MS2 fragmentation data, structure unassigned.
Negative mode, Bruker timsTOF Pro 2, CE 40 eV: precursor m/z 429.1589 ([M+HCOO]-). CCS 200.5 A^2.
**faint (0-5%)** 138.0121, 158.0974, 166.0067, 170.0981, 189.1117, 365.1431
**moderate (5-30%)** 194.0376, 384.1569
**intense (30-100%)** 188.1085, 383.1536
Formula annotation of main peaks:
383.1536 C22H24ClN2O2-, 194.0376 C10H9ClNO-, 188.1085 C12H14NO-, 166.0067 C8H5ClNO-, 158.0974 C11H12N-, 138.0121 C7H5ClN-
Neutral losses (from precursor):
CH2O2 (formic acid from the adduct) to 383.1536
Empirical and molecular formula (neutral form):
C22H25ClN2O2
Substructures:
amide, aniline nitrogen, benzene ring, aryl chloride
Proposed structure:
Clc1ccc(CNC(=O)C(C)N2CC3(CCOCC3)c3ccccc32)cc1
Name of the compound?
N-[(4-chlorophenyl)methyl]-2-{1,2-dihydrospiro[indole-3,4'-oxan]-1-yl}propanamide
